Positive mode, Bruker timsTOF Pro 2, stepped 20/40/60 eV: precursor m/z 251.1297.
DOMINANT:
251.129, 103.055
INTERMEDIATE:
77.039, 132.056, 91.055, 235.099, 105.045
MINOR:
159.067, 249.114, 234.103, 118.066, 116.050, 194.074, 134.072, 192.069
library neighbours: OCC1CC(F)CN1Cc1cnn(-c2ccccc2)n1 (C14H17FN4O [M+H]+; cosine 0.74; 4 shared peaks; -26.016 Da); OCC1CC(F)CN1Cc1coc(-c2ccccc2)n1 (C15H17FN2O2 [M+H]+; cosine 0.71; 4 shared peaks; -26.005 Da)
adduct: [M+H-CH3OH]+
candidate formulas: C16H18N4O (+2.0 ppm), C12H24ClFN2O2 (-8.5 ppm), C10H23ClN4O3 (+9.8 ppm); 19 CHNOPSFCl formulas within 10 ppm
formula: C16H18N4O
fragments: 132.056 C7H6N3+, 103.055 C8H7+, 77.039 C6H5+
diagnostic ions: 91.055 = benzyl/tropylium; 77.039 = phenyl
smiles: COCc1ccccc1CNc1nnc(C)c(C)c1C#N
name: 3-({[2-(methoxymethyl)phenyl]methyl}amino)-5,6-dimethylpyridazine-4-carbonitrile
